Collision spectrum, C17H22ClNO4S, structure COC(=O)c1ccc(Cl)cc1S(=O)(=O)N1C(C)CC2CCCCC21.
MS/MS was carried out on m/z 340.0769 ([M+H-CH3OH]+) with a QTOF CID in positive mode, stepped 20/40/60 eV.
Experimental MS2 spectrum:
large [>30%]:
81.0697, 123.1171
medium [5-30%]:
79.0556, 82.0759, 118.0615, 243.9828, 243.9866, 340.0710
small [<5%]:
67.0546
CCS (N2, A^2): 170.9
